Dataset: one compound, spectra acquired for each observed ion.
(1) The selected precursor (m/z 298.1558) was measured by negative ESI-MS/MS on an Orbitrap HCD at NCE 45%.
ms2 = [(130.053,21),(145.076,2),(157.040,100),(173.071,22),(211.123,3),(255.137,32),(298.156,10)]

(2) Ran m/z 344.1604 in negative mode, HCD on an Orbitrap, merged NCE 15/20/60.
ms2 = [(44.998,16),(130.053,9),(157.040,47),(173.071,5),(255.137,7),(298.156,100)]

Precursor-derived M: 299.1631 from 298.1558 as [M-H]-; 299.1622 from 344.1604 as [M+HCOO]-.
Formula: C17H21N3O2
Fragments: from the [M+HCOO]- precursor, 298.156 C17H20N3O2-; 173.071 C10H9N2O-; 157.040 C9H5N2O-; 130.053 C8H6N2-
Smiles: Cc1ncc(-c2ccc(NC(=O)CCC3CCNC3)cc2)o1
